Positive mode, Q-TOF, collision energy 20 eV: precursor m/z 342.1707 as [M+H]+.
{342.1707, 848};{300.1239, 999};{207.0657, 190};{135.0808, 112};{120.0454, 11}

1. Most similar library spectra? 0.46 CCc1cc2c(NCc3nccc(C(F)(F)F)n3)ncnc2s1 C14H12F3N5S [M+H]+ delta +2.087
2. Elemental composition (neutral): C20H23NO4
3. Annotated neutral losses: C3H6 (propene) to 300.1239
4. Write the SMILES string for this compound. Cc1cc(C(=O)Nc2ccccc2C(C)C)cc(C)c1OCC(=O)O
